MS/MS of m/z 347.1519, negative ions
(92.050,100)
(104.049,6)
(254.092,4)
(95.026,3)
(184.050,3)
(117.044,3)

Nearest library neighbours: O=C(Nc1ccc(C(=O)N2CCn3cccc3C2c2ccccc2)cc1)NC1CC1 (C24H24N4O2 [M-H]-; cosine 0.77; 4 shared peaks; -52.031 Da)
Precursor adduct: [M-H]-
What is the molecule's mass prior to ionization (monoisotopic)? 348.1586
Possible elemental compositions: C20H20N4O2 (+1.6 ppm), C9H23ClF2N8O2 (-2.5 ppm), C9H26ClFN8OS (-8.9 ppm); 63 CHNOPSFCl formulas within 10 ppm
Best-fit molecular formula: C20H20N4O2
Which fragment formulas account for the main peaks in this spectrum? 254.092 C14H12N3O2-; 104.049 C7H6N-; 95.026 C4H3N2O-; 92.050 C6H6N-
Structural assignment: CCNC(=O)c1cccc(CNC(=O)c2cncn2-c2ccccc2)c1
Which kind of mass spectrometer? Bruker timsTOF Pro 2
CE: 60 eV
Collision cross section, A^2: 181.4
